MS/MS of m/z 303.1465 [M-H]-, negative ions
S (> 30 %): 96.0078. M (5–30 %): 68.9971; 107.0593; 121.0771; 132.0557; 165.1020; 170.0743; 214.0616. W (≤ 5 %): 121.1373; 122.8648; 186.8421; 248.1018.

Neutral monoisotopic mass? 304.1535
Possible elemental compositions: C7H22ClFN8O2 (-0.2 ppm), C15H20N4O3 (+0.8 ppm), C11H16N10O (+9.6 ppm); 21 CHNOPSFCl formulas within 10 ppm
What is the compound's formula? C15H20N4O3
Elemental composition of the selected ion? C15H19N4O3-
SMILES: Cc1cc(CNC(=O)c2c3c(nn2C)C(C)OC(C)C3)on1
Instrument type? Bruker timsTOF Pro 2
Collision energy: 40 eV
Collision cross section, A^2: 186.9
